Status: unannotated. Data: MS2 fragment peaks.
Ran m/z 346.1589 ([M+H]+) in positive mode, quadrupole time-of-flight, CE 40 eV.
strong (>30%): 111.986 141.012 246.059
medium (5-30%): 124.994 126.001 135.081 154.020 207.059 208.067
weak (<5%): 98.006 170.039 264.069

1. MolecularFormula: C18H23N3O2S
2. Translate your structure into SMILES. Cc1ccc(C)c(OC2CCN(C(=O)c3csc(CN)n3)CC2)c1
3. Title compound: 1-{4-[4-(2,5-dimethylphenoxy)piperidine-1-carbonyl]-1,3-thiazol-2-yl}methanamine
